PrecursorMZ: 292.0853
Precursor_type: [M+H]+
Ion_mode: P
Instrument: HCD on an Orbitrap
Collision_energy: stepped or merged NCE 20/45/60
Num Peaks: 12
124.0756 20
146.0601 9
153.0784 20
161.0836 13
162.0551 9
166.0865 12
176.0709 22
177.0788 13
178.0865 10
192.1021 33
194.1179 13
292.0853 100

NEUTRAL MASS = 291.0777
PRECURSOR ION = C11H18NO6S+
FRAGMENTS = 192.1021 C11H14NO2+; 176.0709 C10H10NO2+; 153.0784 C8H11NO2+
FORMULA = C11H17NO6S
RDBE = 4
GROUPS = alcohol; methoxy; aniline nitrogen; sulfonic acid; benzene ring
NAME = 3-((3,5-Dimethoxyphenyl)amino)-2-hydroxypropane-1-sulfonic acid
SMILES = COc1cc(NCC(O)CS(=O)(=O)O)cc(OC)c1
